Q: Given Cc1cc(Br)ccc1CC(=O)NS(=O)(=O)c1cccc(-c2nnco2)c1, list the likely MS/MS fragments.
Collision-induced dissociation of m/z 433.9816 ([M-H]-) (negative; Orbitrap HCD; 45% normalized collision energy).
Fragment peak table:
```text
390.9757   100
181.0072   92 = C7H5N2O2S-
118.0294   87
41.9981   42 = CNO-
78.9184   40 = Br-
224.0131   27 = C8H6N3O3S-
165.9962   14 = C7H4NO2S-
117.0454   13 = C7H5N2-
161.0351   9
284.0076   8
209.0021   5 = C8H5N2O3S-
206.9864   5 = C8H3N2O3S-
207.9943   5 = C8H4N2O3S-
102.0345   3
433.9814   3 = C17H13BrN3O4S-
105.9599   3 = CNO3S-
```
